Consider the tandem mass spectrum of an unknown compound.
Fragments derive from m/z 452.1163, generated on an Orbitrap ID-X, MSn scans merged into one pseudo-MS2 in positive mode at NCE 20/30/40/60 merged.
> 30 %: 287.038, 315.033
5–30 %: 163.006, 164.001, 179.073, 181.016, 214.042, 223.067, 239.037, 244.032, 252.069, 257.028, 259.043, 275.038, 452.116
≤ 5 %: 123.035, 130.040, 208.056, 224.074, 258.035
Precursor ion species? [M+H]+. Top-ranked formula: C24H19ClFN3O3. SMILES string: CCOc1ccccc1NC(=O)Cn1c(=O)nc(-c2ccccc2F)c2cc(Cl)ccc21.
